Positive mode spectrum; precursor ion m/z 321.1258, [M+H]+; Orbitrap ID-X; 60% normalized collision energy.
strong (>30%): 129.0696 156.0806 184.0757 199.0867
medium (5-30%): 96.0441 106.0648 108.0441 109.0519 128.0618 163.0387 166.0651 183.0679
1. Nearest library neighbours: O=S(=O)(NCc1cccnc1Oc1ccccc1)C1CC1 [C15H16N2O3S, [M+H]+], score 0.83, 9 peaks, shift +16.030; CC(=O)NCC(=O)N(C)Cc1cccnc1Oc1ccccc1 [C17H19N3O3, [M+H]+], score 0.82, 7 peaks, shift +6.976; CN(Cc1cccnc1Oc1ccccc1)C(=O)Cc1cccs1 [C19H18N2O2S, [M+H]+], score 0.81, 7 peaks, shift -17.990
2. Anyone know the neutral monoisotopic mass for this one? 320.1195
3. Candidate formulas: C16H20N2O3S (-2.9 ppm), C14H14F2N6O (-3.7 ppm), C16H17FN2O4 (+4.0 ppm), C13H22Cl2N4O (+4.6 ppm); 29 CHNOPSFCl formulas within 5 ppm
4. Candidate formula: C16H20N2O3S
5. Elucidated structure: CCCS(=O)(=O)N(C)Cc1cccnc1Oc1ccccc1
6. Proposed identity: N-METHYL-N-[(2-PHENOXYPYRIDIN-3-YL)METHYL]PROPANE-1-SULFONAMIDE
